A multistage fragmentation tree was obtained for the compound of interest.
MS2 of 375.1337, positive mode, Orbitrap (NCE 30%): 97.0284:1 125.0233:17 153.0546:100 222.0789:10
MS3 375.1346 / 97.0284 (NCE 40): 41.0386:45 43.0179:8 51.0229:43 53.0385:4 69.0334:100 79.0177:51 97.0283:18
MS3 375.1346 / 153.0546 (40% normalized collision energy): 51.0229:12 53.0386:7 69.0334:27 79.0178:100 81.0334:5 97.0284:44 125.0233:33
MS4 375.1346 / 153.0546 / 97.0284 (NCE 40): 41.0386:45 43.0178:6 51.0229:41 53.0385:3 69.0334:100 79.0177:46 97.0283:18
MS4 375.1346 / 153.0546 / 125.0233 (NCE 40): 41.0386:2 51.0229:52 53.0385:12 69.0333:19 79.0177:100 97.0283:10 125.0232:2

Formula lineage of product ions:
C22H19N2O4+, minus C17H14N2O2 gives C5H5O2+
C22H19N2O4+, minus C14H10N2O gives C8H9O3+, minus C3H4O gives C5H5O2+
C22H19N2O4+, minus C14H10N2O gives C8H9O3+, minus C2H4 gives C6H5O3+
Adduct: [M+H]+
Formula: C22H18N2O4
Smiles: CCOC(=O)c1ccc(COc2ccc(-c3cnc4ccccc4n3)cc2)o1
Name: ethyl 5-{[4-(2-quinoxalinyl)phenoxy]methyl}-2-furoate
